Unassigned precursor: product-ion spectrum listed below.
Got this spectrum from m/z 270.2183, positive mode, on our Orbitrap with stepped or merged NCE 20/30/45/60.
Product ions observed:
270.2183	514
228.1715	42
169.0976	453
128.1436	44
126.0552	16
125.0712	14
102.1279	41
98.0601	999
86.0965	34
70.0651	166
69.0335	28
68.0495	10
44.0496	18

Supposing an [M+H]+ ion, M works out to 270.2183 - 1.0073 = 269.2110 Da.
The 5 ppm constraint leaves C14H27N3O2 alone (+2.6 ppm, RDBE 3).
Consistent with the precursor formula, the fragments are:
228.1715 C11H22N3O2+, loss of propene (C3H6)
169.0976 C8H13N2O2+, loss of C6H15N
128.1436 C8H18N+, loss of C6H10N2O2
102.1279 C6H16N+, loss of C8H12N2O2
98.0601 C5H8NO+, loss of C9H20N2O
86.0965 C5H12N+, loss of C9H16N2O2
70.0651 C4H8N+, loss of C10H20N2O2; pyrrolinium (proline/pyrrolidine immonium)
Hit: pramiracetam, C14H27N3O2, CC(C)N(CCNC(=O)CN1CCCC1=O)C(C)C
